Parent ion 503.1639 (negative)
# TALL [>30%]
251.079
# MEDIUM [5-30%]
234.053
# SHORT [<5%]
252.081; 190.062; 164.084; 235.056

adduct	[2M-H]-
formula	C10H12N4O4
fragments	251.079 C10H11N4O4-, 234.053 C10H8N3O4-
rdbe	7
name	6-{[2-(carbamoylamino)ethyl]carbamoyl}pyridine-2-carboxylic acid
smiles	c1(C(=O)O)cccc(C(=O)NCCNC(N)=O)n1
instrument	Bruker timsTOF Pro 2
collision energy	20 eV
ccs	209.9
